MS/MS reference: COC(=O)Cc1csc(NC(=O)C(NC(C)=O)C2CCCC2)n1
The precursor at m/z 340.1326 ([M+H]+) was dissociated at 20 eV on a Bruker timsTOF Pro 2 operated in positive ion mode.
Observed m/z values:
<x>173.0384 140.1071 113.0170 175.0340 340.1327 322.1213 141.0121</x>
<h>100 11 8 6 5 4 4</h>
Ion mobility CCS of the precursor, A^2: 182.6
